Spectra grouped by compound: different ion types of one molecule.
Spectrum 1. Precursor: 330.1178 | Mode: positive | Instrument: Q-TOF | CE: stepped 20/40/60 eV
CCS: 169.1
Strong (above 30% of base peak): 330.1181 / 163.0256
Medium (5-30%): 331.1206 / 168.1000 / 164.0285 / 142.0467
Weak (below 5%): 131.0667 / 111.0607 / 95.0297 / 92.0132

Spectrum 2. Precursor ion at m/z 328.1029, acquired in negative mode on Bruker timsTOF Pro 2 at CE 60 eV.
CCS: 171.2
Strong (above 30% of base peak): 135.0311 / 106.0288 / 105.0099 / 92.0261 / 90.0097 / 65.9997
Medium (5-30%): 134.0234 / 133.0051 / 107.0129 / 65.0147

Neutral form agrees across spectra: 329.1105 from 330.1178 as [M+H]+; 329.1102 from 328.1029 as [M-H]-.
Deduce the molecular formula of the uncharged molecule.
C13H14F3N5O2
Main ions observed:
from the [M+H]+ precursor, 168.1000 C7H13F3N+; 163.0256 C6H3N4O2+
Report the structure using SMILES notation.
CC1CCC(C(F)(F)F)CN1C(=O)c1n[nH]c2c(=O)[nH]cnc12
Name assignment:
3-[2-methyl-5-(trifluoromethyl)piperidine-1-carbonyl]-1H,6H,7H-pyrazolo[4,3-d]pyrimidin-7-one
